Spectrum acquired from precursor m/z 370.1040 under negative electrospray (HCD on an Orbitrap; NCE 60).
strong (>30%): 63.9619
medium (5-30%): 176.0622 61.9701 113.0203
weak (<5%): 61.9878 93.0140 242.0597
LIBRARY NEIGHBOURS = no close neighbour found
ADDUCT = [M-H]-
NEUTRAL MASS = 371.1115
FORMULA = C16H19F2N3O3S
FRAGMENTS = 113.0203 C6H3F2-, 63.9619 O2S-, 61.9701 NOS-
RDBE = 8
SMILES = c1(F)ccc(F)c(CS(=O)(=O)Nc2cnn(CC3CCCCO3)c2)c1
